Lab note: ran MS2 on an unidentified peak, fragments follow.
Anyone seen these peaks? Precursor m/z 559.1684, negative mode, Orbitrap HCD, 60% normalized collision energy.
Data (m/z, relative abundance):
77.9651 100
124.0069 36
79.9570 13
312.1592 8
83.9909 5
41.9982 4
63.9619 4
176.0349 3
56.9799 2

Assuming [M-H]-, subtracting the adduct gives 559.1684 + 1.0073 = 560.1757 Da for the neutral.
Formula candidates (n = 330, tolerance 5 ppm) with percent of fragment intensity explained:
C29H28F4N2O3S 0.0 ppm, 100%
C21H33ClN8O4S2 +0.4 ppm, 100%
C26H32N4O6S2 -1.2 ppm, 100%
Tied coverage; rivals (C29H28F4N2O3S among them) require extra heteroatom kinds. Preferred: C26H32N4O6S2, -1.2 ppm, RDBE 13.
Main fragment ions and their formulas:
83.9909 C3H2NS-, loss of C23H29N3O6S
79.9570 O3S-, loss of C26H31N4O3S
77.9651 NO2S-, loss of C26H31N3O4S
63.9619 O2S-, loss of C26H31N4O4S
41.9982 CNO-, loss of C25H31N3O5S2; cyanate
Annotated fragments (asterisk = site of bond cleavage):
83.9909 *c1csc(*)n1
We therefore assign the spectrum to CCNS(=O)(=O)NC(=O)c1csc(CN(CCCc2ccccc2)C(=O)c2cc(OC)c(C)c(OC)c2)n1, a compound of formula C26H32N4O6S2.
